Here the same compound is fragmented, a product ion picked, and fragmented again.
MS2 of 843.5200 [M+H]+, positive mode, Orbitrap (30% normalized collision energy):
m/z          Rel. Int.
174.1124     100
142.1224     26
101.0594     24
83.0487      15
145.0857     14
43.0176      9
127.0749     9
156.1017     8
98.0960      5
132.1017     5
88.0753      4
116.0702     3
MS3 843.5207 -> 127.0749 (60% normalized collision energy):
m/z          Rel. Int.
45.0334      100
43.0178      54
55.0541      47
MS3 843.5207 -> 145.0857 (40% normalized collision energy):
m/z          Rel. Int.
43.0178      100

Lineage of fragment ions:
C43H75N2O14+ -(C36H64N2O12)-> C7H11O2+
C43H75N2O14+ -(C36H62N2O11)-> C7H13O3+
Question: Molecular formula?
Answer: C43H74N2O14
Question: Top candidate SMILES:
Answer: O(C1OC(C)C(OC2CC(C)(O)C(O)C(C)O2)C(N(C)C)C1O)C1C(CC=O)CC(C)C(OC2CCC(N(C)C)C(C)O2)C=CC=CCC(C)OC(=O)CC(O)C1OC
Question: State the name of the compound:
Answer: Spiramycin
Question: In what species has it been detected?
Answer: Streptomyces ambofaciens, Streptomyces albofaciens
